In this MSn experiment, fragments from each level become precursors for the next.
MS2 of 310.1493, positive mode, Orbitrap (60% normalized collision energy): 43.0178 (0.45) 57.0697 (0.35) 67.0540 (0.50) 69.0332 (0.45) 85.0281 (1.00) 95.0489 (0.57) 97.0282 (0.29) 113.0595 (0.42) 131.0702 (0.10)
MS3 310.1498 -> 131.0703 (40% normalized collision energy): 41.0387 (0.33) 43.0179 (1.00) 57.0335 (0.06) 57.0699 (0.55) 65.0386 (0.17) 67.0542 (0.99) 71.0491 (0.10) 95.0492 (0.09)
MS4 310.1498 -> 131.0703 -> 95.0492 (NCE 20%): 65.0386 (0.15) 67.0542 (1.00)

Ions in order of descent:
C12H24NO8+ -(C6H13NO5)-> C6H11O3+ -(H4O2)-> C6H7O+
{"adduct": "[M+NH4]+", "formula": "C12H20O8", "smiles": "CC1(C)COC(=O)C1OC1OC(CO)C(O)C(O)C1O", "name": "Pantoyl lactone glucoside"}
